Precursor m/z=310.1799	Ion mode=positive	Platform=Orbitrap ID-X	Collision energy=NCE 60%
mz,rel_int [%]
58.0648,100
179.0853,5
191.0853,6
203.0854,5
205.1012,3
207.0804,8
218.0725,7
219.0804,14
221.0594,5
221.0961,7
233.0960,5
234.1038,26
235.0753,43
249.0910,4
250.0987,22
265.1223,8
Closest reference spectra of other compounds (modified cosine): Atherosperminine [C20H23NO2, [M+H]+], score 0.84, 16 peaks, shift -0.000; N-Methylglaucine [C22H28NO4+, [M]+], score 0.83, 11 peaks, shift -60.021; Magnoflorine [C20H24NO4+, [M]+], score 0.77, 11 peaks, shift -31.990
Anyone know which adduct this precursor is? [M]+
Molecular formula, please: C20H24NO2+
What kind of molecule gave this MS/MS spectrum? Alkaloids and derivatives > Aporphines
Enter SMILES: COc1cc2c3c(c1OC)-c1ccccc1CC3[N+](C)(C)CC2
Molecule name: N-Methylnuciferine
